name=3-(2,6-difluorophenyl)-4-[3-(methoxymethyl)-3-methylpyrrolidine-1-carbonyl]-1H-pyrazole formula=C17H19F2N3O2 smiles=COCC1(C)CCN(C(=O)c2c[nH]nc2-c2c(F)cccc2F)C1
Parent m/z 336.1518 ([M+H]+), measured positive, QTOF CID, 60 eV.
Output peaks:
98.0970/0.06(C6H12N+) 125.0203/0.09 132.0255/0.11 140.0314/0.05 151.0360/0.44 152.0317/0.54 180.0262/0.70 207.0368/1.00(C10H5F2N2O+)
Collision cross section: 172.8
